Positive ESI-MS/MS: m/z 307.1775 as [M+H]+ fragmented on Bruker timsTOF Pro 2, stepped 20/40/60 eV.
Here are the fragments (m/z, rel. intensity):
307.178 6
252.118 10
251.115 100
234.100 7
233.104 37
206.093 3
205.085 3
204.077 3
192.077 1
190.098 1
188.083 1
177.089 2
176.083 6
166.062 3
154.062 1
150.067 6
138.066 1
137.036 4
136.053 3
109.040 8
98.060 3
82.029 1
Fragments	251.115 C11H15N4O3+, 233.104 C11H13N4O2+, 176.083 C9H10N3O+, 150.067 C7H8N3O+, 109.040 C5H5N2O+
Neutral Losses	C4H8 (butene) to 251.115
Formula	C15H22N4O3
Groups	amide; lactam; methoxy; pyrimidine
Name	N-[(1-tert-butyl-5-oxopyrrolidin-3-yl)methyl]-6-methoxypyrimidine-4-carboxamide
Smiles	COc1cc(C(=O)NCC2CC(=O)N(C(C)(C)C)C2)ncn1
